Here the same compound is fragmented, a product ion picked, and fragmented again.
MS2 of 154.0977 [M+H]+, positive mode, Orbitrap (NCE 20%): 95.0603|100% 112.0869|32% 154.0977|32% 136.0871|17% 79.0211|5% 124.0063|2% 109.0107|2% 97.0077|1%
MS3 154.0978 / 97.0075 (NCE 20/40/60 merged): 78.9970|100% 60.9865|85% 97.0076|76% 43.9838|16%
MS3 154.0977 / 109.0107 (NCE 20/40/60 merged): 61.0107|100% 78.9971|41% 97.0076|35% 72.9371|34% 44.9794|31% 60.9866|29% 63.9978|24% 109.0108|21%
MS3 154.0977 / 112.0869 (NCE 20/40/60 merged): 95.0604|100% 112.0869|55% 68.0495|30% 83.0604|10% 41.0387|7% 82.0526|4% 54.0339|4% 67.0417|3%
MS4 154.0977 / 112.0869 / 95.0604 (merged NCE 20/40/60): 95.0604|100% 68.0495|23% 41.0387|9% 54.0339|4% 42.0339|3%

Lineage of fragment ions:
C7H12N3O+, minus C2H2O gives C5H10N3+, minus H3N gives C5H7N2+
Q: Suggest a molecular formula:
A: C7H11N3O
Q: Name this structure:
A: N-Acetylhistamine
Q: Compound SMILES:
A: CC(=O)NCCc1cnc[nH]1
Q: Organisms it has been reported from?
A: Spinacia oleracea, Caenorhabditis elegans
